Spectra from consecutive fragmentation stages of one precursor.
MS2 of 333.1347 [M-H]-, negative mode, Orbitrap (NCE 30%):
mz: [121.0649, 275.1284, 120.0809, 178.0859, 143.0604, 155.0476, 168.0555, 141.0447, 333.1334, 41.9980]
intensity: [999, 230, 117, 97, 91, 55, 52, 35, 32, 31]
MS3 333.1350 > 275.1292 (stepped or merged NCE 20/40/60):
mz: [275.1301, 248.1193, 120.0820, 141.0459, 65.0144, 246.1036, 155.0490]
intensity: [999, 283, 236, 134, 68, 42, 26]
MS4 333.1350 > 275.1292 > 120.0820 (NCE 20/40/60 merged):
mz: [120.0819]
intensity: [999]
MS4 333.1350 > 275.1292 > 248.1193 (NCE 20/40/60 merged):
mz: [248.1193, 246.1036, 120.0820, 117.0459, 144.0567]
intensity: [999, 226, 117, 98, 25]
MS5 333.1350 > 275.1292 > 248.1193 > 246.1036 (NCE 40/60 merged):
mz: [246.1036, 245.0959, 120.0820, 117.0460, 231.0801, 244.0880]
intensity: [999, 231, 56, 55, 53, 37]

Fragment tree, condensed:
C19H17N4O2- -(C2H2O2)-> C17H15N4- -(C9H5N3)-> C8H10N-
C19H17N4O2- -(C2H2O2)-> C17H15N4- -(CHN)-> C16H14N3- -(H2)-> C16H12N3-
{"formula": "C19H18N4O2", "smiles": "Cc1cc(C)cc(OCC(=O)NN=Cc2cnc3ccccc3n2)c1"}
